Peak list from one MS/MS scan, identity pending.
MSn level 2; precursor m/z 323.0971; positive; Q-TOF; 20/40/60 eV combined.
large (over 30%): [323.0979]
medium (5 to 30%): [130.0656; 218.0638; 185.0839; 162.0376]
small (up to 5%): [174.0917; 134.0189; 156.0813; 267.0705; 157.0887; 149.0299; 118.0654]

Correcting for [M+H]+, the parent compound comes out at 323.0971 - 1.0073 = 322.0898 Da.
With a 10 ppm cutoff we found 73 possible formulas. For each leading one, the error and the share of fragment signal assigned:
C14H15FN4O2S -0.5 ppm, 96%
C15H19N2O2PS -2.1 ppm, 96%
C9H16ClFN8S +2.2 ppm, 96%
C16H19ClN2OS -2.6 ppm, 96%
C17H14N4OS +3.1 ppm, 100%
Formula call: C17H14N4OS | +3.1 ppm | RDBE 13
Interpreting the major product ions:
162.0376 C9H8NS+, loss of C8H7N3O
130.0656 C9H8N+, loss of C8H7N3OS
Fragment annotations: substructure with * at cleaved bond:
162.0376 *c1ccc(-c2csc(*)n2)cc1
Verdict: O=C1CCCN1c1ccc(-c2csc(-c3cnccn3)n2)cc1 (formula C17H14N4OS).
